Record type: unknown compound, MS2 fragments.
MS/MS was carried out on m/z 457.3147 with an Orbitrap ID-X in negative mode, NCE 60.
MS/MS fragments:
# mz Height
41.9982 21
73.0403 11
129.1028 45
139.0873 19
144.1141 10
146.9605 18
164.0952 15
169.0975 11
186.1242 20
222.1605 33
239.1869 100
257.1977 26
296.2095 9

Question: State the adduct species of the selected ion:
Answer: [M-H]-
Question: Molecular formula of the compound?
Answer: C21H42N6O5
Question: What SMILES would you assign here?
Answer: CC(C)CC(N)C(=O)NC(CO)C(=O)NC(CCCCN)C(=O)NC(CC(C)C)C(N)=O
